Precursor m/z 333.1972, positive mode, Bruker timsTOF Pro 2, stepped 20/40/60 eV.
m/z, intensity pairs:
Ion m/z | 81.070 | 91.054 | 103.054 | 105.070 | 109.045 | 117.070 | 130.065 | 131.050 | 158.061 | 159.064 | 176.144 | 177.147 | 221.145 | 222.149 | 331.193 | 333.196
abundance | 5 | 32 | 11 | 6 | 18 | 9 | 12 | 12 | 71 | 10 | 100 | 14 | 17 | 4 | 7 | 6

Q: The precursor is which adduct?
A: [M+H]+
Q: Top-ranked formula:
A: C22H24N2O
Q: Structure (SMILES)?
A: CC1(c2ccccc2)CCCN(Cc2c[nH]c(=O)c3ccccc23)C1
